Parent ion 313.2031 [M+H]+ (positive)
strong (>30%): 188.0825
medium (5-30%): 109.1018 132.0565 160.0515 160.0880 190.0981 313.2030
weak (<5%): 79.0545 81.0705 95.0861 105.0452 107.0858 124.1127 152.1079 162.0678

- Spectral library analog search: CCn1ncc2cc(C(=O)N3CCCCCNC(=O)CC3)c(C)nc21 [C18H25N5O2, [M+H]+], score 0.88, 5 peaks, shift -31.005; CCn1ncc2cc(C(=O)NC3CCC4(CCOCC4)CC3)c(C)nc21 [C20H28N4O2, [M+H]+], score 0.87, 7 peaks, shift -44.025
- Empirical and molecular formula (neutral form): C18H24N4O
- Best-matching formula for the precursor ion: C18H25N4O+
- Structure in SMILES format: CCn1ncc2cc(C(=O)N3CCC4(CCCC4)C3)c(C)nc21
- Instrument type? Bruker timsTOF Pro 2
- CE: 40 eV
- CCS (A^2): 181.6
